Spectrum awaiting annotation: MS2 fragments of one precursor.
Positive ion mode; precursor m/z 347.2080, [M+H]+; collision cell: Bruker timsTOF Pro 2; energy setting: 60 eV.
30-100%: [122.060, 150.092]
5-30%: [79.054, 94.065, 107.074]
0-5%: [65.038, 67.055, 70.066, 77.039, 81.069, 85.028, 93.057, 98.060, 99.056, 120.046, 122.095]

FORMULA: C18H26N4O3
SMILES: CCn1c(C)cc(C(=O)N(C)C2COCC2Oc2cnn(C)c2)c1C
